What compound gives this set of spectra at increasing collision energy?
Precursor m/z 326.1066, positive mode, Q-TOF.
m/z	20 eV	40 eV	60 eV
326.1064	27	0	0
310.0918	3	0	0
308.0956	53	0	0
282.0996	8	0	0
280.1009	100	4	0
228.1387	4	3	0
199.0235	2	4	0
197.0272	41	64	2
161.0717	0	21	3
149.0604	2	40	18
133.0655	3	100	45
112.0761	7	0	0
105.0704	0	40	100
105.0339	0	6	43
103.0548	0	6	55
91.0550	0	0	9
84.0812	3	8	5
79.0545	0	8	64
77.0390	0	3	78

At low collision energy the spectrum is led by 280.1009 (C14H18NO3S+); at high energy, 105.0704 (C8H9+) takes over.
Question: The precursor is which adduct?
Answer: [M+H]+
Question: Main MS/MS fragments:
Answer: 308.0956 C15H18NO4S+; 280.1009 C14H18NO3S+; 197.0272 C9H9O3S+; 133.0655 C9H9O+; 105.0704 C8H9+; 105.0339 C7H5O+; 103.0548 C8H7+; 79.0545 C6H7+
Question: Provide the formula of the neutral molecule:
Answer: C15H19NO5S
Question: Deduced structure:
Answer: OC(=O)C1CCCN(S(=O)(=O)c2ccc3c(c2)CCCO3)C1
Question: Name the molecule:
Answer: (3R)-1-(3,4-dihydro-2H-1-benzopyran-6-sulfonyl)piperidine-3-carboxylic acid
